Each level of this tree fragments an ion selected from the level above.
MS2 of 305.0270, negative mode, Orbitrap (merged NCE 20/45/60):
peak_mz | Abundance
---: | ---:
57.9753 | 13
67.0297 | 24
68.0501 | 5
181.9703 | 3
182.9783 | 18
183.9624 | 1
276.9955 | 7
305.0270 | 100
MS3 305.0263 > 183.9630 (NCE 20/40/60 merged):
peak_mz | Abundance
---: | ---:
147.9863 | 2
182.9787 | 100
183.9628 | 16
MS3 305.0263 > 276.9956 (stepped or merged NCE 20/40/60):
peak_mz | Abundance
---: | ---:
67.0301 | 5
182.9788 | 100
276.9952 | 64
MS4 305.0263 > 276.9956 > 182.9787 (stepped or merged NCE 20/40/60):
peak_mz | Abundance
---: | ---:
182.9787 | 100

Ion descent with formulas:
C13H10ClN4OS- -(C2H4)-> C11H6ClN4OS- -(C4H2N2O)-> C7H4ClN2S-
1. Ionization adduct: [M-H]-
2. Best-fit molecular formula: C13H11ClN4OS
3. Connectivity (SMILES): CCn1nccc1C(=O)Nc1nc2c(Cl)cccc2s1
